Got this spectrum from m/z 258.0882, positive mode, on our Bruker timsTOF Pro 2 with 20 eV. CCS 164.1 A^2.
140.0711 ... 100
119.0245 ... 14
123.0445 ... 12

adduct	[M+H]+
neutral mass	257.0800
formula	C13H11N3O3
groups	amide; phenol; methoxy; nitrile; benzene ring
smiles	c1[nH]c(C(=O)Nc2cc(OC)ccc2O)cc1C#N
